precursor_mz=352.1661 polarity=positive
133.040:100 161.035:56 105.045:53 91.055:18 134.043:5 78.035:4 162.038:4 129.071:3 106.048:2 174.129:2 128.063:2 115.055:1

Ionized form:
[M+H]+
What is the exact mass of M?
351.1583
Which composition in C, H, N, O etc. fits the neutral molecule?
C20H21N3O3
Fragmentation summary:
161.035 C8H5N2O2+; 133.040 C7H5N2O+; 105.045 C6H5N2+; 91.055 C7H7+; 78.035 C5H4N+
What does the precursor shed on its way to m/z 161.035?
C12H17NO
Substructures:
amide; alcohol; benzene ring; pyrrolidine; imidazole
Proposed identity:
5-[2-benzyl-2-(hydroxymethyl)pyrrolidine-1-carbonyl]-2,3-dihydro-1H-1,3-benzodiazol-2-one
Predicted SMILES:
c1cccc(CC2(CO)CCCN2C(=O)c2ccc3[nH]c(=O)[nH]c3c2)c1
MS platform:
Bruker timsTOF Pro 2
CE:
60 eV
CCS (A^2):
185.1
